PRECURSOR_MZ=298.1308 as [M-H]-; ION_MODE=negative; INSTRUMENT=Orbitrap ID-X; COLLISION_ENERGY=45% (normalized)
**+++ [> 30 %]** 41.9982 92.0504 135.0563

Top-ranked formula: C15H17N5O2
Identify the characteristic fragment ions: 41.9982 = cyanate
Unsaturation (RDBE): 10
Please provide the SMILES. c1cc(NC(=O)C2CCc3nnn(C)c3C2)ccc1C(N)=O
